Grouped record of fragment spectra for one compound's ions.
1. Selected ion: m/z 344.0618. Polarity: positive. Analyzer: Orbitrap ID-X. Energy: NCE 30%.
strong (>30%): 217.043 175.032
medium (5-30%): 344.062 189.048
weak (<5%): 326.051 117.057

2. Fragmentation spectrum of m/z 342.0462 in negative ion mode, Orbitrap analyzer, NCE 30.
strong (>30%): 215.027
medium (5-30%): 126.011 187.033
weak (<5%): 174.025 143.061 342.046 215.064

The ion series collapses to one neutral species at 343.0545 from 344.0618 as [M+H]+, 343.0535 from 342.0462 as [M-H]-.
Q: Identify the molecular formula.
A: C17H14ClN3OS
Q: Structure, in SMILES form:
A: O=C(CSc1ncc(-c2ccccc2)[nH]1)Nc1cccc(Cl)c1
